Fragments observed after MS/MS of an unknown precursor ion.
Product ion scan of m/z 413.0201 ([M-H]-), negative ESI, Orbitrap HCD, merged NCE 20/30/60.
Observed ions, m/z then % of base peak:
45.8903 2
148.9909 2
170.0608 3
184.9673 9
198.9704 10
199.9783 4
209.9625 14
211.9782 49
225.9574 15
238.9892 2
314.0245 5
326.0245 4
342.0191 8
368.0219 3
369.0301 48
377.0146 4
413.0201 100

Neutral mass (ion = [M-H]-): 413.0201 + 1.0073 = 414.0274 Da.
Candidates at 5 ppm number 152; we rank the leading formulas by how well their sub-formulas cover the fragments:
C14H10F3N6O2PS -0.5 ppm, 99%
C10H16ClN6O6PS -1.1 ppm, 99%
C11H15ClF4N2O6S -0.4 ppm, 97%
C19H12Cl2N4O3 -3.1 ppm, 97%
C13H13Cl2N8O2P -0.6 ppm, 92%
Parsimony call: C19H12Cl2N4O3 (-3.1 ppm, RDBE 15) beats C14H10F3N6O2PS, which covers the fragments equally but needs more heteroatom kinds.
Interpreting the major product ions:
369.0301 C18H11Cl2N4O-, loss of carbon dioxide (CO2)
368.0219 C18H10Cl2N4O-, loss of CHO2
184.9673 C7H3Cl2N2-, loss of C12H8N2O3
Structural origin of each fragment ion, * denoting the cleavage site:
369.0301 *c1ccccc1C(*)c1c(C)[nH]n(-c2nc3c(Cl)c(Cl)ccc3[nH]2)c1=O
368.0219 *c1ccccc1C(*)c1c(C)[nH]n(-c2nc3c(Cl)c(Cl)ccc3[nH]2)c1=O
184.9673 *c1nc2c(Cl)c(Cl)ccc2[nH]1
The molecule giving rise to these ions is Cc1[nH]n(-c2nc3c(Cl)c(Cl)ccc3[nH]2)c(=O)c1C1OC(=O)c2ccccc21 (C19H12Cl2N4O3).
